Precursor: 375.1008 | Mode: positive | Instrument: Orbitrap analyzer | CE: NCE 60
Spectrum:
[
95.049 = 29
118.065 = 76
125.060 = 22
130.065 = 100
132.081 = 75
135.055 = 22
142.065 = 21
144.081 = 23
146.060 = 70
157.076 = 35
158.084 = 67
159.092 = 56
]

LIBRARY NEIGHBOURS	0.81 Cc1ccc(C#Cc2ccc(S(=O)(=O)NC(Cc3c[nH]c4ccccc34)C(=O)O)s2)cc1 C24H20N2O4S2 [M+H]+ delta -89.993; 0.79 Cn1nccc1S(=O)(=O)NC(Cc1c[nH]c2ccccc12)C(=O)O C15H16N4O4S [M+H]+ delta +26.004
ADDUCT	[M+H]+
FORMULA	C18H18N2O5S
SMILES	COc1ccc(S(=O)(=O)NC(Cc2c[nH]c3ccccc23)C(=O)O)cc1
NAME	N-[(4-methoxyphenyl)sulfonyl]tryptophan
